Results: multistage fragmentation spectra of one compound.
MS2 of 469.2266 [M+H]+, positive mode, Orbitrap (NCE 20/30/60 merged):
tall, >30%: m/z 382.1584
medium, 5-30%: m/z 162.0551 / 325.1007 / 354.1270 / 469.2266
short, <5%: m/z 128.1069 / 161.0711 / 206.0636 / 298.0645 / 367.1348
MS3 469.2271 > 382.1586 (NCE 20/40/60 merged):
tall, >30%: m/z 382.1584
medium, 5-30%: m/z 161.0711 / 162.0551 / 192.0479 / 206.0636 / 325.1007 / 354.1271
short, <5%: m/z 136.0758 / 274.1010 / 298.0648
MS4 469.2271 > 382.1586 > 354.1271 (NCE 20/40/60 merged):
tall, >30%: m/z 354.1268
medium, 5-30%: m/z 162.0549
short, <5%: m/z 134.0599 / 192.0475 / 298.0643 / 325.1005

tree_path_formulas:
C25H33N4O3S+ -(C4H9NO)-> C21H24N3O2S+ -(C2H4)-> C19H20N3O2S+
Formula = C25H32N4O3S
Smiles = c1cc(OC)ccc1-n1c(NCCCN2CCOCC2)nc2sc3c(c2c1=O)CCCCC3
